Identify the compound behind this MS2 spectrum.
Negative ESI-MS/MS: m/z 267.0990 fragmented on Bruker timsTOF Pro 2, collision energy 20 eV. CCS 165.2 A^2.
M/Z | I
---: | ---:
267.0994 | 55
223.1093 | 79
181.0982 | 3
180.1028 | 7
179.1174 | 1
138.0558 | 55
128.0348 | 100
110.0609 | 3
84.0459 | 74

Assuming [M-H]-, what neutral mass results? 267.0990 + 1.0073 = 268.1063 Da.
Within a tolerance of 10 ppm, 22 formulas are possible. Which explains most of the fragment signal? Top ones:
C12H16N2O5 +1.3 ppm, 100%
C10H18F2N2O2S +2.1 ppm, 100%
C7H17ClN6O3 +4.5 ppm, 83%
C10H13FN6O2 -7.9 ppm, 100%
C11H17N4O2P -9.8 ppm, 100%
Equal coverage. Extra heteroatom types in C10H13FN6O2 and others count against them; C12H16N2O5 stands (+1.3 ppm, RDBE 6).
Subformula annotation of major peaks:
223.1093 C11H15N2O3-, loss of carbon dioxide (CO2)
180.1028 C10H14NO2-, loss of C2HNO3
138.0558 C7H8NO2-, loss of C5H7NO3
128.0348 C5H6NO3-, loss of C7H9NO2
84.0459 C4H6NO-, loss of C8H9NO4
On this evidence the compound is 1-{[2,5-dioxo-1-(propan-2-yl)pyrrolidin-3-yl]carbamoyl}cyclopropane-1-carboxylic acid (C12H16N2O5), SMILES CC(C)N1C(=O)CC(NC(=O)C2(C(=O)O)CC2)C1=O.
